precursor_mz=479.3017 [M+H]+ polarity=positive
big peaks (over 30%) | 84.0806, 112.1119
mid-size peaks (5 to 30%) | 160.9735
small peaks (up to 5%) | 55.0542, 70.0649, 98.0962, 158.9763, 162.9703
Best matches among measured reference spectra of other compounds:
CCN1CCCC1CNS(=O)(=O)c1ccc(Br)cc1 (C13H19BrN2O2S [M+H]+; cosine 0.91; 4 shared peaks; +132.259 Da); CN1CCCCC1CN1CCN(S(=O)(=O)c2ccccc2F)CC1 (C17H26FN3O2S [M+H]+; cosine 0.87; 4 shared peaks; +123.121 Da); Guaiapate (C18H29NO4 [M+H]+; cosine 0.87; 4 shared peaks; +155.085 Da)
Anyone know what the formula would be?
C28H38N4O3
Structure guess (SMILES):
COc1cc2c(NC3CCN(C)CC3)cc(-c3ccc(C)o3)nc2cc1OCCCN1CCCC1
MS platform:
Orbitrap ID-X
CE:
NCE 60%
